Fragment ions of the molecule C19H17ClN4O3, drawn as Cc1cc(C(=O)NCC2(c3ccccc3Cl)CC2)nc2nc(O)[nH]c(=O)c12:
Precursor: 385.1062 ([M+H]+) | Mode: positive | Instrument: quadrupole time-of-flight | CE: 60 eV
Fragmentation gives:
mz: [115.054, 125.016, 128.063, 129.070, 130.078, 137.016, 186.030, 204.041]
intensity: [48.9, 80.7, 45.6, 100.0, 96.2, 19.8, 40.4, 71.2]
label: ["C9H7+", "C7H6Cl+", "C10H8+", "C10H9+", "C10H10+", "C8H6Cl+", "C9H4N3O2+", "C9H6N3O3+"]
